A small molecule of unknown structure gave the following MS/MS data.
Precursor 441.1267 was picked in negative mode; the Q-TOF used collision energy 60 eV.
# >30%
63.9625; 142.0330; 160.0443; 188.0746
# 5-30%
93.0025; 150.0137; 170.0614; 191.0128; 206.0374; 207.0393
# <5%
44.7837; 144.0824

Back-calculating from [M+HCOO]-, 441.1267 - 44.9982 yields a neutral mass of 396.1285 Da.
Taking C19H25ClN2O3S from the 169 candidates at 10 ppm (+2.7 ppm error, RDBE 8).
Fragment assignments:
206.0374 C11H9ClNO-, loss of C9H17NO4S
188.0746 C8H14NO2S-, loss of C12H12ClNO3
170.0614 C11H8NO-, loss of C9H18ClNO4S
160.0443 C6H10NO2S-, loss of C14H16ClNO3
144.0824 C10H10N-, loss of C10H16ClNO5S
142.0330 C6H8NOS-, loss of C14H18ClNO4
93.0025 C2H5O2S-, loss of C18H21ClN2O3
63.9625 O2S-, loss of C20H26ClN2O3
It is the C19H25ClN2O3S compound drawn as O=C(NCC1(c2cccc(Cl)c2)CC1)N1CCCC2(CCS(=O)(=O)C2)C1.
